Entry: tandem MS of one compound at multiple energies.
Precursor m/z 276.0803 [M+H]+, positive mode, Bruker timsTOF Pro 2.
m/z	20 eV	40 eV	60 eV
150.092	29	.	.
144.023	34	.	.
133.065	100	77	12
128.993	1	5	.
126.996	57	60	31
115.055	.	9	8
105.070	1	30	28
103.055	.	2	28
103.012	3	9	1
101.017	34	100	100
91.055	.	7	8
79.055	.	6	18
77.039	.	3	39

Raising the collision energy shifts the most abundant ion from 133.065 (C9H9O+) to 101.017 (C3H5N2S+).
Question: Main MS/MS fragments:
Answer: 150.092 C9H12NO+; 144.023 C4H6N3OS+; 133.065 C9H9O+; 126.996 C4H3N2OS+; 105.070 C8H9+; 103.055 C8H7+; 101.017 C3H5N2S+; 79.055 C6H7+
Question: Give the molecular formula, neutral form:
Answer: C13H13N3O2S
Question: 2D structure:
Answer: O=C(Nc1nccs1)NC1c2ccccc2CC1O
Question: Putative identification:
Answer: 3-[(1R,2S)-2-hydroxy-2,3-dihydro-1H-inden-1-yl]-1-(1,3-thiazol-2-yl)urea
